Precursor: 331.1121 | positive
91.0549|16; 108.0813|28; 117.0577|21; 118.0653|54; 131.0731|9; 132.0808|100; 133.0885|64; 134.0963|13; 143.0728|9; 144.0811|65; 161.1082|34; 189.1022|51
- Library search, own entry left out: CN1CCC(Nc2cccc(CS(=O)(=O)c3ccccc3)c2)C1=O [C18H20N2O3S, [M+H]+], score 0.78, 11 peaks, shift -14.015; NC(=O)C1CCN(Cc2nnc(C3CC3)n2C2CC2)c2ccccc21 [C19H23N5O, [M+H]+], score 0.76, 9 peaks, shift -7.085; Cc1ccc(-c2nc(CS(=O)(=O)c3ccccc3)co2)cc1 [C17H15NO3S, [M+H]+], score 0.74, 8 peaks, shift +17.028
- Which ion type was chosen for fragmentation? [M+H]+
- What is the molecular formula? C17H18N2O3S
- Any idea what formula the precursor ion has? C17H19N2O3S+
- Main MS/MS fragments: 144.0811 C10H10N+, 133.0885 C9H11N+, 132.0808 C9H10N+
- Annotated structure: O=C1NCCC1Nc1cccc(CS(=O)(=O)c2ccccc2)c1
- Which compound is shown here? 3-({3-[(benzenesulfonyl)methyl]phenyl}amino)pyrrolidin-2-one
- Instrument: Bruker timsTOF Pro 2
- Energy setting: 40 eV
- Collision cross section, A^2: 233.0
